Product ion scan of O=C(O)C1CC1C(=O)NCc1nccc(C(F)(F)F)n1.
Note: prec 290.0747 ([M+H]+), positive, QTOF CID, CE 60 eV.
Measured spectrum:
dominant [>30%] at m/z 107.0106, 113.0241 [C5H5O3+], 114.0153 [C5H2F2N+], 129.0262 [C5H3F2N2+], 131.0418 [C5H5F2N2+], 134.0213, 141.0259 [C6H3F2N2+], 149.0323 [C5H4F3N2+].
intermediate [5-30%] at m/z 79.0294 [C4H3N2+], 95.0128 [C5H3O2+], 99.0356, 102.0151, 161.0323 [C6H4F3N2+], 176.0430 [C6H5F3N3+].
minor [<5%] at m/z 64.0181 [C4H2N+], 71.0133 [C3H3O2+], 122.0237 [C6H4NO2+], 158.0533, 162.0406 [C6H5F3N2+], 179.0422.
